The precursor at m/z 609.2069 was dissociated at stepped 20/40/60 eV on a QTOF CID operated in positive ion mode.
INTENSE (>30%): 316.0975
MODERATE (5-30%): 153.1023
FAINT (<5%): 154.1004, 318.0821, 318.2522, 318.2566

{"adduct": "[2M+Na]+", "formula": "C15H19NO3S", "precursor_ion": "C30H38N2NaO6S2+", "smiles": "CC1(C)COc2ccc(C(=O)N3CCS(=O)CC3)cc21"}
